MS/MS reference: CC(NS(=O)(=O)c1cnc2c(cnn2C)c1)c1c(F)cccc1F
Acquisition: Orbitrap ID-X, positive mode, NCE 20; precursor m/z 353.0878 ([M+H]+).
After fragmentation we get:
#ProductMz	Abund %	annotation
141.0506	33	C8H7F2+
156.0616	100	C8H8F2N+
198.0330	16	C7H8N3O2S+
213.0439	98	C7H9N4O2S+
353.0876	85	C15H15F2N4O2S+
